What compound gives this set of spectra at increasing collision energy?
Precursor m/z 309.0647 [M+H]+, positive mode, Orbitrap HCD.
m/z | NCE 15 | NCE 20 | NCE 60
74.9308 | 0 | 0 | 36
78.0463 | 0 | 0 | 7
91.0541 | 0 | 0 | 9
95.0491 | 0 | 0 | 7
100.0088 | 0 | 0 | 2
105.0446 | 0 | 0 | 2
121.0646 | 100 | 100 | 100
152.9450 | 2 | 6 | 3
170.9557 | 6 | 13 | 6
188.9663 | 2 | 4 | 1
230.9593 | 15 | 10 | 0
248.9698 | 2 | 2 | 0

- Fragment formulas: 121.0646 C8H9O+
- What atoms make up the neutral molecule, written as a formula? C12H12N4O4S
- Structure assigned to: AR-A014418
- Structure, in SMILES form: COc1ccc(CNC(=O)Nc2ncc([N+](=O)[O-])s2)cc1
